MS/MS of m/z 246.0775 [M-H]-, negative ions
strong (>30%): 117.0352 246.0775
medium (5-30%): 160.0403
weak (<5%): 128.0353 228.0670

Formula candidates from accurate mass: C13H13NO4 (+1.3 ppm), C7H14N5O3P (+5.5 ppm), C8H13F4NO3 (+6.6 ppm); 13 CHNOPSFCl formulas within 10 ppm. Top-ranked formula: C13H13NO4. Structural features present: carboxylic acid, amide, benzene ring, furan. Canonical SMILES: O=C(O)CCCNC(=O)c1cc2ccccc2o1. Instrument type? Bruker timsTOF Pro 2. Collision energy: 20/40/60 eV combined. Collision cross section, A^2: 160.3.
